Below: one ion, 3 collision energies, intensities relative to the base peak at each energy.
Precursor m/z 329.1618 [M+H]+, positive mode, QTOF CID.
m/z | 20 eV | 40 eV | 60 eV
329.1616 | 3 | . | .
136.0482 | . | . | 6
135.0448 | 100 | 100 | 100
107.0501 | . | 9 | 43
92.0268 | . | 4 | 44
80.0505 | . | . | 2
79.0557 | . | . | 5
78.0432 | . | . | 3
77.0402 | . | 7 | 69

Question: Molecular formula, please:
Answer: C17H20N4O3
Question: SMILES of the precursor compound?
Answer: CCc1ncncc1C(=O)NCCNC(=O)c1ccc(OC)cc1
Question: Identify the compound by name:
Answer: N-{2-[(4-ethylpyrimidin-5-yl)formamido]ethyl}-4-methoxybenzamide
